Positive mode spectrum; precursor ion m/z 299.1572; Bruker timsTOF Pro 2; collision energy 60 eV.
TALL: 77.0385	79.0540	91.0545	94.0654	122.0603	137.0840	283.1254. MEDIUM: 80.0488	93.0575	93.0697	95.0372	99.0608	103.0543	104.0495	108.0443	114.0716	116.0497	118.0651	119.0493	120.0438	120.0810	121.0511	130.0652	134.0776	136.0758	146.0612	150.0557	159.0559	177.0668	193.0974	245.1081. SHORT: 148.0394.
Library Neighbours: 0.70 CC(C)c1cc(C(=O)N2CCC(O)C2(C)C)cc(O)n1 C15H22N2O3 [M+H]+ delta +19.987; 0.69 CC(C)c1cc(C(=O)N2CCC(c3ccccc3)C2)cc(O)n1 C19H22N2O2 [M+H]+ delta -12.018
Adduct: [M+H]+
Candidate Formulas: C10H18N8O3 (-0.9 ppm), C15H20F2N2O2 (+2.1 ppm), C15H23FN2OS (-5.3 ppm), C8H23N6O4P (-6.4 ppm); 25 CHNOPSFCl formulas within 10 ppm
Formula: C15H20F2N2O2
Groups: amide, pyridine, piperidine
Smiles: CC(C)c1cc(C(=O)N2CCC(F)(F)C(C)C2)cc(O)n1
